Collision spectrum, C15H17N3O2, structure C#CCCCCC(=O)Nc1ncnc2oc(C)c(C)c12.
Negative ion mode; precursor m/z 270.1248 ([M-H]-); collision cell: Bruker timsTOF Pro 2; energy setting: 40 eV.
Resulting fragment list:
+++ over 30% at m/z 162.068 [C8H8N3O-].
++ 5 to 30% at m/z 147.044, 160.051 [C8H6N3O-].
+ up to 5% at m/z 92.048, 92.054, 117.046 [C7H5N2-], 119.059.
CCS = 168.4
